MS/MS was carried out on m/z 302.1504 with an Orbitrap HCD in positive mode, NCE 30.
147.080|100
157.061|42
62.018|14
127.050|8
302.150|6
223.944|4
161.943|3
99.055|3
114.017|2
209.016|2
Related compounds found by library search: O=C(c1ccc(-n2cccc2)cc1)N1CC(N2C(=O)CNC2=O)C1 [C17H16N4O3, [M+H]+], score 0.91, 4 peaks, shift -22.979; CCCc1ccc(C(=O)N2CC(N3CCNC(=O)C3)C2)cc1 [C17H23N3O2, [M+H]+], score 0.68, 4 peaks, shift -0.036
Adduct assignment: [M+H]+
Empirical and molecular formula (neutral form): C16H19N3O3
Give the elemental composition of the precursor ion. C16H20N3O3+
What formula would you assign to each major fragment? 147.080 C10H11O+, 127.050 C5H7N2O2+
Degrees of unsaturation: 9
Which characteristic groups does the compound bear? amide, imide, urea, benzene ring
Structure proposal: CCCc1ccc(C(=O)N2CC(N3C(=O)CNC3=O)C2)cc1
Identify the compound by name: 3-[1-(4-propylbenzoyl)azetidin-3-yl]imidazolidine-2,4-dione
